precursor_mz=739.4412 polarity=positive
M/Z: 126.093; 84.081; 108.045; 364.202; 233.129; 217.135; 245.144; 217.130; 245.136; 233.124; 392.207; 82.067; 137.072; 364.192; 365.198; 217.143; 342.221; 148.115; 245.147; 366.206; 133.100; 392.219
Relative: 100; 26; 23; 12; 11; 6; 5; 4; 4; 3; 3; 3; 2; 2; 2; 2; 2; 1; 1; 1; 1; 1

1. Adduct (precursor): [2M+H]+
2. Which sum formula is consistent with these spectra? C20H27N5O2
3. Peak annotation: 126.093 C7H12NO+; 108.045 C6H6NO+; 84.081 C5H10N+
4. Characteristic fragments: 84.081 = tetrahydropyridinium (piperidine type)
5. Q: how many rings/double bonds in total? 10
6. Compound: 5-(1-acetylpiperidin-2-yl)-N-{2-[3-(but-3-yn-1-yl)-3H-diazirin-3-yl]ethyl}-1-methyl-1H-pyrrole-2-carboxamide
7. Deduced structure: C#CCCC1(CCNC(=O)c2ccc(C3CCCCN3C(C)=O)n2C)N=N1
8. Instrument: Bruker timsTOF Pro 2
9. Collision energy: 40 eV
10. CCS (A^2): 271.7
